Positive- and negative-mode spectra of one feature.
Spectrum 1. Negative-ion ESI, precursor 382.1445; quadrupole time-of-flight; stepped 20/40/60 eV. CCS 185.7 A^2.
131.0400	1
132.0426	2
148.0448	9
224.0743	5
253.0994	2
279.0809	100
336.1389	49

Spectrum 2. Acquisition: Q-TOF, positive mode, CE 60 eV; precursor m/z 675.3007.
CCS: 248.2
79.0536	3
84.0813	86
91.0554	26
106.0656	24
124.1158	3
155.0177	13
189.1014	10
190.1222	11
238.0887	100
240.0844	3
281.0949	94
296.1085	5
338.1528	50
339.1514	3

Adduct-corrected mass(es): 337.1463 from 382.1445 as [M+HCOO]-, 337.1467 from 675.3007 as [2M+H]+.
Question: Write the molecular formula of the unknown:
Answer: C16H23N3O3S
Question: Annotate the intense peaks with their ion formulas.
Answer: from the [2M+H]+ precursor, 338.1528 C16H24N3O3S+; 281.0949 C13H17N2O3S+; 238.0887 C12H16NO2S+; 91.0554 C7H7+; 84.0813 C5H10N+
Question: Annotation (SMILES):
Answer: C=CCNC(=O)NCc1cccc(S(=O)(=O)N2CCCCC2)c1
